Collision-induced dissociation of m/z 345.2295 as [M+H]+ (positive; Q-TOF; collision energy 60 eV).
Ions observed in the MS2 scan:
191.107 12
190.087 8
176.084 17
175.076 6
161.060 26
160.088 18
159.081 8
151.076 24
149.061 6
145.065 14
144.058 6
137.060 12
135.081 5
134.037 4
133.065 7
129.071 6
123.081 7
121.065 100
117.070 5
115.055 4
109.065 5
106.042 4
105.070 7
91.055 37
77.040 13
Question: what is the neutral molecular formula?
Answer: C19H28N4O2
Question: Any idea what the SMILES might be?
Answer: COc1ccc(OC)c(C2CCCN2Cc2ncnn2C(C)(C)C)c1
